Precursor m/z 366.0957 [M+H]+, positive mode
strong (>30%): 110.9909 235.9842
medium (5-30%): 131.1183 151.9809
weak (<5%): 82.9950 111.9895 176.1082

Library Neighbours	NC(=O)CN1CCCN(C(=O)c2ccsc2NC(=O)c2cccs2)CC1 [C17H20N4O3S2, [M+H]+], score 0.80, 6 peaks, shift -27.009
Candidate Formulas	C11H14F3N7O2S (+0.7 ppm), C10H19ClF3N5O2S (-4.3 ppm), C16H19N3O3S2 (+4.5 ppm); 121 CHNOPSFCl formulas within 10 ppm
Formula	C16H19N3O3S2
Fragments	235.9842 C10H6NO2S2+; 151.9809 C6H2NO2S+; 131.1183 C6H15N2O+; 110.9909 C5H3OS+
Rdbe	9
Smiles	CCNC(=O)CN(CC)C(=O)c1ccsc1NC(=O)c1cccs1
Name	N-(3-{ethyl[(ethylcarbamoyl)methyl]carbamoyl}thiophen-2-yl)thiophene-2-carboxamide
Instrument	Bruker timsTOF Pro 2
Collision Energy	40 eV
Ccs	258.9
